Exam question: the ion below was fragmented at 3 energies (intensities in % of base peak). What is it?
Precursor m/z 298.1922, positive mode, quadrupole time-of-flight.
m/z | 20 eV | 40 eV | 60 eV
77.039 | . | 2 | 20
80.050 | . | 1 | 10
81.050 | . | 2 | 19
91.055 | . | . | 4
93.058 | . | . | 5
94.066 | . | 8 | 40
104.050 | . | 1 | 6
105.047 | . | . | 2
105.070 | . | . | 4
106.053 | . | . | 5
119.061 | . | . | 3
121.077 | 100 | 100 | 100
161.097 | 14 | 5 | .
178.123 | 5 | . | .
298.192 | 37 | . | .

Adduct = [M+H]+
Formula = C18H23N3O
Smiles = CC(C)(C)c1cccc(C(=O)NC2CCc3cn[nH]c3C2)c1
Name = 3-tert-butyl-N-(4,5,6,7-tetrahydro-1H-indazol-6-yl)benzamide
